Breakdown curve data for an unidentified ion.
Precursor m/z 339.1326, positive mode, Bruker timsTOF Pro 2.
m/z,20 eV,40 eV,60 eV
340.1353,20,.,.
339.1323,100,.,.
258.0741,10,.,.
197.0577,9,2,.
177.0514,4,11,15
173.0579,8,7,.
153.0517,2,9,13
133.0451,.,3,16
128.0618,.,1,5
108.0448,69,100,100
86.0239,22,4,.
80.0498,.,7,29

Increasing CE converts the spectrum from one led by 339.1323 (C17H18F3N2O2+) to one led by 108.0448 (C6H6NO+).
1. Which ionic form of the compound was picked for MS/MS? [M+H]+
2. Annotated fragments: 258.0741 C12H11F3NO2+; 177.0514 C11H7F2+; 133.0451 C9H6F+; 108.0448 C6H6NO+; 86.0239 C3H4NO2+; 80.0498 C5H6N+
3. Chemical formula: C17H17F3N2O2
4. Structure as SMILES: Cn1cccc1C(=O)N1CC(O)CC1c1cccc(C(F)(F)F)c1
